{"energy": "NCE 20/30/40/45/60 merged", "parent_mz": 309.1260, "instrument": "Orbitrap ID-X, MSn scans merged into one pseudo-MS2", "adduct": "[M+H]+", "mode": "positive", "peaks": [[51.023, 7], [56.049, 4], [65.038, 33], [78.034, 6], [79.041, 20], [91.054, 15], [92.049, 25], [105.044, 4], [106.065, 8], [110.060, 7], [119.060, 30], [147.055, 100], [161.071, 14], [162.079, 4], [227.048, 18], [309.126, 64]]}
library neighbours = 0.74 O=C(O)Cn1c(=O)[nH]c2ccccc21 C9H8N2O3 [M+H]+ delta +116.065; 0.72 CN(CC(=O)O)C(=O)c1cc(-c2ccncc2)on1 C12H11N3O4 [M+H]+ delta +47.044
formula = C15H20N2O3S
smiles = O=C(c1cccnc1)N1CC(S(=O)(=O)C2CCCCC2)C1
